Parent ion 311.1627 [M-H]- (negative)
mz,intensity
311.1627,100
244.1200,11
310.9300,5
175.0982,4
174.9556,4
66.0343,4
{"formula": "C16H20N6O", "fragments": "244.1200 C12H14N5O-; 175.0982 C9H11N4-; 66.0343 C4H4N-", "rdbe": "10", "smiles": "c1(-c2cc(C(=O)NCCn3cccc3)[nH]n2)c(C)nn(C)c1C", "instrument": "Orbitrap ID-X", "collision_energy": "NCE 20%"}
